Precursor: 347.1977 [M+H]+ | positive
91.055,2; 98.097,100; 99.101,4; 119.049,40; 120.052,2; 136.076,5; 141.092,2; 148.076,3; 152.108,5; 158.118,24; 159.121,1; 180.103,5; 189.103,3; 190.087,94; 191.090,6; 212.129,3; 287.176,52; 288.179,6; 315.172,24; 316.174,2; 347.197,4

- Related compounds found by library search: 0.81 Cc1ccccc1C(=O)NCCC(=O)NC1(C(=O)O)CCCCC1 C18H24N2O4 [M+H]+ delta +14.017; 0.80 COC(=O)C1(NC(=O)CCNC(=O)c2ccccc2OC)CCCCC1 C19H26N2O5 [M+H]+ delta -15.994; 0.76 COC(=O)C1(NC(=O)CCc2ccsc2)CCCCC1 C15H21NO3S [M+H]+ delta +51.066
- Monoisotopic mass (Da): 346.1893
- Candidate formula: C19H26N2O4
- Which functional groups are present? ester, amide, methoxy, benzene ring
- Deduced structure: COC(=O)C1(NC(=O)CCNC(=O)c2ccccc2C)CCCCC1
- MS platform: Bruker timsTOF Pro 2
- CE: 20 eV
- Collision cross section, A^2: 186.2
